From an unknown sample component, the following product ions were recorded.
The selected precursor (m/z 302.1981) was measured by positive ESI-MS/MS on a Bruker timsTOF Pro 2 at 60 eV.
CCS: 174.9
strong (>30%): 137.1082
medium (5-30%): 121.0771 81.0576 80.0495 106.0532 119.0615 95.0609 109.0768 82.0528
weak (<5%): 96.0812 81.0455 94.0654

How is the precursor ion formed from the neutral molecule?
[M+H]+
Neutral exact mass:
301.1903
Main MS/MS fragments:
137.1082 C8H13N2+, 121.0771 C7H9N2+, 119.0615 C7H7N2+, 109.0768 C6H9N2+, 106.0532 C6H6N2+, 95.0609 C5H7N2+, 81.0576 C5H7N+, 80.0495 C5H6N+
So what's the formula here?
C16H23N5O
Calculate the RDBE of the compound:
8
Common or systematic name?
N-{5H,6H,7H,8H-imidazo[1,2-a]pyridin-6-yl}-2-(1,3,5-trimethyl-1H-pyrazol-4-yl)propanamide
Report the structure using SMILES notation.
Cc1nn(C)c(C)c1C(C)C(=O)NC1CCc2nccn2C1
